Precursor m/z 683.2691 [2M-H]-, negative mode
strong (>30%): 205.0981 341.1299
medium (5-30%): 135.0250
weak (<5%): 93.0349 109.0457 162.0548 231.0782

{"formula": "C19H19FN2O3", "fragments": "205.0981 C11H13N2O2-, 135.0250 C8H4FO-", "groups": "amide, phenol, benzene ring, piperazine, aryl fluoride", "name": "2-(3-fluorophenyl)-1-[4-(3-hydroxybenzoyl)piperazin-1-yl]ethan-1-one", "smiles": "O=C(Cc1cccc(F)c1)N1CCN(C(=O)c2cccc(O)c2)CC1", "instrument": "Bruker timsTOF Pro 2", "collision_energy": "60 eV", "ccs": "258.3"}
